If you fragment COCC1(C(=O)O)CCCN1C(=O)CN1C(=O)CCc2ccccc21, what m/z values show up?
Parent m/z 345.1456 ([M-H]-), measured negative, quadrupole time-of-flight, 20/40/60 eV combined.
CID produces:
186.0559 (100), 269.1293 (63), 345.1451 (46), 158.0819 (19), 158.0610 (10), 168.0457 (8), 146.0611 (6), 82.0658 (6), 131.0505 (5), 130.0667 (5), 184.0402 (3), 143.0501 (3)
